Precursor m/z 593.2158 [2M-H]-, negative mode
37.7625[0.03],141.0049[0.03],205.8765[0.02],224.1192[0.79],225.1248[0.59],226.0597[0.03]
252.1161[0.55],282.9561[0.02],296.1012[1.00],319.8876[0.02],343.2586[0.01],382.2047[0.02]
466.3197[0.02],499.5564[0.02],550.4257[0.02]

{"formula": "C16H15N3O3", "rdbe": "11", "groups": "carboxylic acid; amide; benzene ring", "smiles": "Cc1cnc(C(=O)N2Cc3ccccc3CC2C(=O)O)cn1", "instrument": "Bruker timsTOF Pro 2", "collision_energy": "40 eV", "ccs": "229.8"}
